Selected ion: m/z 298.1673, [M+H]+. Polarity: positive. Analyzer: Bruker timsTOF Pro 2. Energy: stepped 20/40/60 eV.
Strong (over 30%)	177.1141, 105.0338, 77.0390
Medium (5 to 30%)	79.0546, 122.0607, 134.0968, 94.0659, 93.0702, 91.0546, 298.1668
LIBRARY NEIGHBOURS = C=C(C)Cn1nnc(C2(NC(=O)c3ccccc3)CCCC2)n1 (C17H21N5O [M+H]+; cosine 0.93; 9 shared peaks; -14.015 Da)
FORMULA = C16H19N5O
SMILES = C=CCn1nnc(C2(NC(=O)c3ccccc3)CCCC2)n1
NAME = N-{1-[2-(prop-2-en-1-yl)-2H-1,2,3,4-tetrazol-5-yl]cyclopentyl}benzamide
